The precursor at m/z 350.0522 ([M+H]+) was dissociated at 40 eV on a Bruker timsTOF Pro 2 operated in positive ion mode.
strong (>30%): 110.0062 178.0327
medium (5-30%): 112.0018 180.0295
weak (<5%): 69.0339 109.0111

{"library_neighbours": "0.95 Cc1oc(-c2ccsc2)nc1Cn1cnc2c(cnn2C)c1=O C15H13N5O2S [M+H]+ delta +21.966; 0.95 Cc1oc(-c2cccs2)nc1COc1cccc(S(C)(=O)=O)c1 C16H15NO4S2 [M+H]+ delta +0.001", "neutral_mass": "349.0442", "candidate_formulas": "C16H15NO4S2 (+1.9 ppm), C8H18Cl2N5O4P (-6.9 ppm), C12H8F5N5S (+8.2 ppm), C9H16FNO10S (-8.5 ppm); 115 CHNOPSFCl formulas within 10 ppm", "formula": "C16H15NO4S2", "smiles": "Cc1oc(-c2cccs2)nc1COc1ccc(S(C)(=O)=O)cc1"}
